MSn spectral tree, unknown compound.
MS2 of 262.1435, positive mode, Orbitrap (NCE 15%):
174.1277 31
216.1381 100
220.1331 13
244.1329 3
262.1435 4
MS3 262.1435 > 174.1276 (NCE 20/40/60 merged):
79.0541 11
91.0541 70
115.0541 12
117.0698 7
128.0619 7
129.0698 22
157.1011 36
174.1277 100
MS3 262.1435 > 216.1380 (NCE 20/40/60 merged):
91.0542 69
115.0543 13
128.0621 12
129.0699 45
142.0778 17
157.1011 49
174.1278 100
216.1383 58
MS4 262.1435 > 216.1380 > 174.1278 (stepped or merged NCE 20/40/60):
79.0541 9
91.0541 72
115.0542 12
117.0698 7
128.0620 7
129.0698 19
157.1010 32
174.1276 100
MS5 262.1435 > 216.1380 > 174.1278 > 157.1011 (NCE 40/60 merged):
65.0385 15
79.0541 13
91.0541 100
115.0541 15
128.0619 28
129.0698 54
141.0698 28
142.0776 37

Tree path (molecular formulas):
C15H20NO3+ -(C3H4O3)-> C12H16N+
C15H20NO3+ -(CH2O2)-> C14H18NO+ -(C2H2O)-> C12H16N+ -(H3N)-> C12H13+
Adduct: [M+H]+
Formula: C15H19NO3
Smiles: CC(=O)NC1(C(=O)O)CCC(c2ccccc2)CC1
